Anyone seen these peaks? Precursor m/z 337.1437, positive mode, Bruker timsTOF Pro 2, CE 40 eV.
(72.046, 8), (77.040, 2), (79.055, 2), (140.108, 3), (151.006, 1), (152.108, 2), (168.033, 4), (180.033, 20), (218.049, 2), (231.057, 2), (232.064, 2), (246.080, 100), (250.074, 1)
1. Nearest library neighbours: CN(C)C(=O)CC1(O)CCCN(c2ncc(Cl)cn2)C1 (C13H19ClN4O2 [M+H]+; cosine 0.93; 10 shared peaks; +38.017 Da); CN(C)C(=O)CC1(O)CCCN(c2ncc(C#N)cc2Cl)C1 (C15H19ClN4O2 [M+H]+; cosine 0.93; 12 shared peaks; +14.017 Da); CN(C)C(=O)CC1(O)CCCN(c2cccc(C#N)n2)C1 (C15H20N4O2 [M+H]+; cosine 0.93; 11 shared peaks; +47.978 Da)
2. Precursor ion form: [M+H]+
3. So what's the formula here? C16H21ClN4O2
4. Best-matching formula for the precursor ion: C16H22ClN4O2+
5. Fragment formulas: 246.080 C13H13ClN3+; 180.033 C8H7ClN3+; 168.033 C7H7ClN3+; 140.108 C8H14NO+; 72.046 C3H6NO+
6. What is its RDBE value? 8
7. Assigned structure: Cc1nc(N2CCCC(O)(CC(=O)N(C)C)C2)c(Cl)cc1C#N
8. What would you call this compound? 2-[1-(3-chloro-5-cyano-6-methylpyridin-2-yl)-3-hydroxypiperidin-3-yl]-N,N-dimethylacetamide
